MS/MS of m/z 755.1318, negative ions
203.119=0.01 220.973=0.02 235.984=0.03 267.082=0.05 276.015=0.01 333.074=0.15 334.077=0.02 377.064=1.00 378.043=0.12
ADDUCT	[2M-H]-
FORMULA	C14H16F2N2O6S
PRECURSOR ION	C28H31F4N4O12S2-
SMILES	O=C(O)CN1CCC(NS(=O)(=O)c2ccc3c(c2)OC(F)(F)O3)CC1
NAME	2-[4-(2,2-difluoro-1,3-dioxaindane-5-sulfonamido)piperidin-1-yl]acetic acid
INSTRUMENT	Bruker timsTOF Pro 2
COLLISION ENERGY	stepped 20/40/60 eV
CCS	250.8
